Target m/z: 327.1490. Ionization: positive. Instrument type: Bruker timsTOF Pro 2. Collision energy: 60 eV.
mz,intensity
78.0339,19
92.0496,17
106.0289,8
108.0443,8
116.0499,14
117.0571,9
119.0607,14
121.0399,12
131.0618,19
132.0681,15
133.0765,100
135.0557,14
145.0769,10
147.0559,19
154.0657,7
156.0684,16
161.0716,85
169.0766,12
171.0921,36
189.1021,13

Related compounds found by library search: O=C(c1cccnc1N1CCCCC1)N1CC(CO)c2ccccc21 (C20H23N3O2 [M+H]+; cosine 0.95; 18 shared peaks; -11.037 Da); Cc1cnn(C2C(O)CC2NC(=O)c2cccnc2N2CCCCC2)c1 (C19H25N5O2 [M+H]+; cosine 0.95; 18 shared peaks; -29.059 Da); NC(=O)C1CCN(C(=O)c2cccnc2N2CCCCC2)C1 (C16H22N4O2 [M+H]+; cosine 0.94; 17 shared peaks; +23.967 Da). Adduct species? [M+H]+. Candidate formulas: C14H19F5N2O (-0.1 ppm), C14H22N4O3S (+1.4 ppm), C12H27N2O4PS (-3.7 ppm), C15H23N2O4P (+6.7 ppm), C17H24FO3P (-9.2 ppm); 44 CHNOPSFCl formulas within 10 ppm. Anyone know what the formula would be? C14H22N4O3S. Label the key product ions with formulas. 171.0921 C11H11N2+, 161.0716 C9H9N2O+, 147.0559 C8H7N2O+, 133.0765 C8H9N2+, 78.0339 C5H4N+. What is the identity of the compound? 2-(piperidin-1-yl)-N-(2-sulfamoylpropyl)pyridine-3-carboxamide. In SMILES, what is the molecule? CC(CNC(=O)c1cccnc1N1CCCCC1)S(N)(=O)=O.
